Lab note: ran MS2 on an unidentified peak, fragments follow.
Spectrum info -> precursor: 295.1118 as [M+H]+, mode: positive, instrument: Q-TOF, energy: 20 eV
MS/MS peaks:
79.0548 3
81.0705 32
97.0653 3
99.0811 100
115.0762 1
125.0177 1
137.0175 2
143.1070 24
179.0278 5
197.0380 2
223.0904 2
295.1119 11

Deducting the [M+H]+ adduct from the precursor gives 295.1118 - 1.0073 = 294.1045 Da.
Candidate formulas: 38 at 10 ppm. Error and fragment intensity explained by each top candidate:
C14H18N2O3S +2.4 ppm, 21%
C13H20ClFO4 +3.8 ppm, 20%
C8H19N6O2PS +5.9 ppm, 21%
The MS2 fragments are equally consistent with C14H18N2O3S and with C8H19N6O2PS; C14H18N2O3S is the formula (+2.4 ppm, RDBE 7).
Working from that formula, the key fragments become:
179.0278 C8H7N2OS+, loss of C6H12O2
143.1070 C8H15O2+, loss of C6H4N2OS
99.0811 C6H11O+, loss of C8H8N2O2S
81.0705 C6H9+, loss of C8H10N2O3S
ID: CC(OCC1CCCCO1)c1nc(-c2ccsc2)no1  FORMULA: C14H18N2O3S
Stereochemistry: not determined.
